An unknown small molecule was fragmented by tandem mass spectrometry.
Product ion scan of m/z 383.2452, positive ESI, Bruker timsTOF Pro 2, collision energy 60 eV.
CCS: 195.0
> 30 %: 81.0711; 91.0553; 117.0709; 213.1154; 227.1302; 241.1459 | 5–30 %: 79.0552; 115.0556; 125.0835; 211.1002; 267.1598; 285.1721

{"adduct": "[M+H]+", "neutral_mass": "382.2369", "precursor_ion": "C22H31N4O2+", "diagnostic_ions": "91.0553 = benzyl/tropylium", "formula": "C22H30N4O2", "rdbe": "10", "groups": "benzene ring; morpholine", "name": "4-[5-(2,3-dihydro-1H-inden-1-yl)-4-[(oxan-2-yl)methyl]-4H-1,2,4-triazol-3-yl]-2-methylmorpholine", "smiles": "CC1CN(c2nnc(C3CCc4ccccc43)n2CC2CCCCO2)CCO1"}
